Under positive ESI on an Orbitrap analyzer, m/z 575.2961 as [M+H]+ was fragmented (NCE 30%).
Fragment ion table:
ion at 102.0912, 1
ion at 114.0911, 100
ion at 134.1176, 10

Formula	C30H42N2O9
Class	Benzene and substituted derivatives / Benzophenones
Smiles	CCc1c(O)cc(O)c(C(=O)c2ccc(OCCN3CCOCC3)c(OC)c2)c1CC(=O)N(CCOC)CCOC
